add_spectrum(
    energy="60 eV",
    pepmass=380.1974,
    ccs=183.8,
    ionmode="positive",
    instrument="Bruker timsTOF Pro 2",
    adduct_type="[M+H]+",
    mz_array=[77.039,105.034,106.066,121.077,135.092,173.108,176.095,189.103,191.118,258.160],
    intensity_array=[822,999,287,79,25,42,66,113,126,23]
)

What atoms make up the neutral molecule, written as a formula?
C22H25N3O3
Which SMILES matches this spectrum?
Cc1cc(NC(=O)CCCNC(=O)c2ccccc2)ccc1N1CCCC1=O
Identified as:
N-[3-methyl-4-(2-oxopyrrolidin-1-yl)phenyl]-4-(phenylformamido)butanamide
